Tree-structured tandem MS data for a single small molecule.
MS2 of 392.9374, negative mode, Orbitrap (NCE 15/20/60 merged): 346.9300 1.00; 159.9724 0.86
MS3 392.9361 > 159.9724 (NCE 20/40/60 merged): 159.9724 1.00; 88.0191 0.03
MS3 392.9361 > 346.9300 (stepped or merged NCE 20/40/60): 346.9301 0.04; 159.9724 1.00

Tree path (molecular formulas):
C14H9Cl4N2O3- -(C8H5Cl2NO3)-> C6H4Cl2N-
C14H9Cl4N2O3- -(CH2O2)-> C13H7Cl4N2O-
{"adduct": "[M+HCOO]-", "formula": "C13H8Cl4N2O", "class": "Benzenoids > Benzene and substituted derivatives > N-phenylureas", "smiles": "c1(Cl)cc(Cl)cc(NC(=O)Nc2cc(Cl)cc(Cl)c2)c1", "name": "1,3-bis(3,5-dichlorophenyl)urea"}
